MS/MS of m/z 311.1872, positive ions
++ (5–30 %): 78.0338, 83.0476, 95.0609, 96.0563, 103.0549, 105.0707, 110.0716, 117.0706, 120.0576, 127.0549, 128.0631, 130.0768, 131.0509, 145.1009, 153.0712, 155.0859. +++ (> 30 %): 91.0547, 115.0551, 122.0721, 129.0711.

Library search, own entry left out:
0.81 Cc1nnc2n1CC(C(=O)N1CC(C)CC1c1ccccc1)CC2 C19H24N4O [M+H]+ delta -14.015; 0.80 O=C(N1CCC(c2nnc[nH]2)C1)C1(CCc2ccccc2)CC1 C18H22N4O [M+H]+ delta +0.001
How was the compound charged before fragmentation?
[M+H]+
Formula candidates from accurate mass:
C10H24ClFN8 (+0.9 ppm), C18H22N4O (+1.8 ppm), C18H30S2 (+3.3 ppm), C15H32ClO2P (-9.4 ppm); 24 CHNOPSFCl formulas within 10 ppm
Suggest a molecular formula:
C18H22N4O
Key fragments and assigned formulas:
129.0711 C10H9+, 122.0721 C6H8N3+, 115.0551 C9H7+, 105.0707 C8H9+, 91.0547 C7H7+
Key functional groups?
amide, benzene ring
What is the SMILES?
O=C(NC1CCc2ncnn2C1)C1(CCc2ccccc2)CC1
Instrument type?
Bruker timsTOF Pro 2
Collision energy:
60 eV
Collision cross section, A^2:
172.8
